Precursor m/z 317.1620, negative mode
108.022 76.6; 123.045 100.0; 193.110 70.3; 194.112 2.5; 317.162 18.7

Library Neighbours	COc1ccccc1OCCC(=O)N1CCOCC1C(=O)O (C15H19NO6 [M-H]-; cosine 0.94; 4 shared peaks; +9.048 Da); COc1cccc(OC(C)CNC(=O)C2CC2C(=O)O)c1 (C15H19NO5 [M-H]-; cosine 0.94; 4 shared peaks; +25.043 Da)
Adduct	[M-H]-
Formula	C16H22N4O3
Fragments	193.110 C9H13N4O-; 123.045 C7H7O2-; 108.022 C4H2N3O-
Smiles	COc1ccc(OCCN2CCCCC2c2nc(=O)[nH][nH]2)cc1
Instrument	Bruker timsTOF Pro 2
Collision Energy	20 eV
Ccs	177.2
